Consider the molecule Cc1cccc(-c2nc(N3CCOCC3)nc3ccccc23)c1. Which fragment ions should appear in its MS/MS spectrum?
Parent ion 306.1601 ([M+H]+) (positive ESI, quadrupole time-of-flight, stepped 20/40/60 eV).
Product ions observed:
small: 116.050,143.061,157.076,205.079,235.122
medium: 77.039 [C6H5+],219.092 [C15H11N2+],220.103,221.108 [C15H13N2+],260.118 [C17H14N3+]
large: 262.134 [C17H16N3+],306.161 [C19H20N3O+]
